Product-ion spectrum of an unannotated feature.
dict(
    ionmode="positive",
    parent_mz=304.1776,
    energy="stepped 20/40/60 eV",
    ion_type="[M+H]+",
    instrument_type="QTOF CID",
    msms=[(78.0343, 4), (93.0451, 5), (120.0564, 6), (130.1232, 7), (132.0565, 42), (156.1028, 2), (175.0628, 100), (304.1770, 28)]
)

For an [M+H]+ ion, the uncharged species has mass 304.1776 - 1.0073 = 303.1703 Da.
Considering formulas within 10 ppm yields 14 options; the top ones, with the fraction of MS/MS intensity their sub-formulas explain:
C12H22FN5O3 -1.1 ppm, 100%
C15H21N5O2 +2.6 ppm, 100%
C13H26N3O3P -2.8 ppm, 96%
C10H22ClN9 +5.5 ppm, 70%
Fragment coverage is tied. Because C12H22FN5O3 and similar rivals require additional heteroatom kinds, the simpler C15H21N5O2 is chosen (+2.6 ppm; RDBE 8).
MS2 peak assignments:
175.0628 C8H7N4O+, loss of C7H15NO
132.0565 C7H6N3+, loss of C8H16N2O2
130.1232 C7H16NO+, loss of C8H6N4O
120.0564 C6H6N3+, loss of C9H16N2O2
93.0451 C5H5N2+, loss of C10H17N3O2
78.0343 C5H4N+, loss of C10H18N4O2
The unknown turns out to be 2-ethyl-2-methyl-N-({[1,2,4]triazolo[4,3-a]pyridin-3-yl}methyl)morpholine-4-carboxamide; its formula is C15H21N5O2 and its SMILES is CCC1(C)CN(C(=O)NCc2nnc3ccccn23)CCO1.
